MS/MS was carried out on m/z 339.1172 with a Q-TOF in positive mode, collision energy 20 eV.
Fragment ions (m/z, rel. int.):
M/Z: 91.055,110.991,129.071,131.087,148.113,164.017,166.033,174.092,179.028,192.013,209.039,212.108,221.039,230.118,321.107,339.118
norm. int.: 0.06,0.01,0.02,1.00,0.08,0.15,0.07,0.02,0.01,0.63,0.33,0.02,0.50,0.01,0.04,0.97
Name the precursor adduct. [M+H]+. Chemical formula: C19H18N2O2S. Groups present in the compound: amide; benzene ring; thiophene. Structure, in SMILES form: O=C(Cc1coc(-c2cccs2)n1)NCC1CC1c1ccccc1.
